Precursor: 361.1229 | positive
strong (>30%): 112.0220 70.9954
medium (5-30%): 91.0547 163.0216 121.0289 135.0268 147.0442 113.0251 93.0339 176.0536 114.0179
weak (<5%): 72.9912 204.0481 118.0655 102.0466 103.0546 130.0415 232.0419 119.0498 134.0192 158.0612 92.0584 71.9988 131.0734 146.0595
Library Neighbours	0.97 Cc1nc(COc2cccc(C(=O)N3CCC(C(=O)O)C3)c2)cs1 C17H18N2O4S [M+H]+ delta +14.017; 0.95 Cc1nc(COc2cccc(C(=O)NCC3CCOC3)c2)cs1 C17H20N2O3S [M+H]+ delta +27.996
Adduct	[M+H]+
Candidate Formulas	C15H21FN2O5S (+0.3 ppm), C18H20N2O4S (+3.5 ppm), C20H18F2O4 (-4.7 ppm), C12H20ClF3N4O3 (-5.5 ppm), C16H20N6S2 (-9.6 ppm); 105 CHNOPSFCl formulas within 10 ppm
Formula	C18H20N2O4S
Fragments	147.0442 C9H7O2+, 121.0289 C7H5O2+, 112.0220 C5H6NS+, 93.0339 C6H5O+, 91.0547 C7H7+
Smiles	Cc1nc(COc2cccc(C(=O)N3CCCC(C(=O)O)C3)c2)cs1
Instrument	Bruker timsTOF Pro 2
Collision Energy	60 eV
Ccs	179.4
